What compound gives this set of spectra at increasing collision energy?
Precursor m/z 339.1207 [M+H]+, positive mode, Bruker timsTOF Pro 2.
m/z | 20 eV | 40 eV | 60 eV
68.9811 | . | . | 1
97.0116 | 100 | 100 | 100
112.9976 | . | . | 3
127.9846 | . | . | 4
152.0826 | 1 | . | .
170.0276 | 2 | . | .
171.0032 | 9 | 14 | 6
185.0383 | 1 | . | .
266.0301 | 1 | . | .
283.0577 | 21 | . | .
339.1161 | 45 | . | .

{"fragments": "283.0577 C12H15N2O2S2+, 97.0116 C5H5S+", "formula": "C16H22N2O2S2", "smiles": "c1ccsc1CNCc1ccccc1S(=O)(=O)NC(C)(C)C"}
